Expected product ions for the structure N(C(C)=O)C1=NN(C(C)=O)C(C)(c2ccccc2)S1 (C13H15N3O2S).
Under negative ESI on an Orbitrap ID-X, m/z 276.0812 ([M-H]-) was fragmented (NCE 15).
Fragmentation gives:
[83.0247 10] [140.0461 100] [276.0802 34]
